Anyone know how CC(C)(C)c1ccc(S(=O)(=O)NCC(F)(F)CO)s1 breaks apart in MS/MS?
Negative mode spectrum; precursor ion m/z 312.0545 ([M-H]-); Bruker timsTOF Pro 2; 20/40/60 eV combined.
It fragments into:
mass | Int. | Annotation
:-: | :-: | :-:
77.966 | 3 | NO2S-
139.058 | 53 | C8H11S-
203.020 | 17 | C8H11O2S2-
218.032 | 10 | C8H12NO2S2-
292.049 | 26 | C11H15FNO3S2-
312.055 | 100 | C11H16F2NO3S2-
Collision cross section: 169.3
